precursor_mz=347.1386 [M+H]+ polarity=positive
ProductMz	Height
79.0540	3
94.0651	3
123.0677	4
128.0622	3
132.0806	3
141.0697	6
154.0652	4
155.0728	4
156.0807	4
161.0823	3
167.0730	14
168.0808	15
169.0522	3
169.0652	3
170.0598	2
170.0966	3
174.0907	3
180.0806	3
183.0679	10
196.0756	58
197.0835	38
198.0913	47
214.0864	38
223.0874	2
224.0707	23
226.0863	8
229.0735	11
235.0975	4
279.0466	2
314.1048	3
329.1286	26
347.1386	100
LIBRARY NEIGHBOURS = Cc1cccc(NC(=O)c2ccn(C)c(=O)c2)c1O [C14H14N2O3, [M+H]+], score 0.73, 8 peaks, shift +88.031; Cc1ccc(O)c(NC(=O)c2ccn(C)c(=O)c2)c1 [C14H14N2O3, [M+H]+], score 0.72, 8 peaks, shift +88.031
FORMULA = C21H18N2O3
PRECURSOR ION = C21H19N2O3+
RDBE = 14
SMILES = Cc1cccc(O)c1NC(=O)c1cncc(-c2ccc3c(c2)CCO3)c1
INSTRUMENT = Orbitrap ID-X
COLLISION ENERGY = stepped or merged NCE 20/45/60
